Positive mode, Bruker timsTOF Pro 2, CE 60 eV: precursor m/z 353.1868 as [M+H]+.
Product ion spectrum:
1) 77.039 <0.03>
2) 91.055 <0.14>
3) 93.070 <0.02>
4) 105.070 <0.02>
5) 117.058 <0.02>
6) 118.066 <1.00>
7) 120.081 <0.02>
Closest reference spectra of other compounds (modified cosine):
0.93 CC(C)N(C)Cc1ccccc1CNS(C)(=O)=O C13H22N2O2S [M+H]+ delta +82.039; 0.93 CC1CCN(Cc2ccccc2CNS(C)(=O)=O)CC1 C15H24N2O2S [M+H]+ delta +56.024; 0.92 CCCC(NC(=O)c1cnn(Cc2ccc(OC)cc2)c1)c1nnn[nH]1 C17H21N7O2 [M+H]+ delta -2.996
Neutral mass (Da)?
352.1787
Write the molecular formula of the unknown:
C21H24N2O3
Main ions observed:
118.066 C8H8N+; 91.055 C7H7+
Are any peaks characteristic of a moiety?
91.055 = benzyl/tropylium, 77.039 = phenyl
Substructures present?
amide, benzene ring
Assigned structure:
CCOCc1ccccc1CNC(=O)C1Cc2ccccc2N1C(C)=O
Proper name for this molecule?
(2S)-1-acetyl-N-{[2-(ethoxymethyl)phenyl]methyl}-2,3-dihydro-1H-indole-2-carboxamide
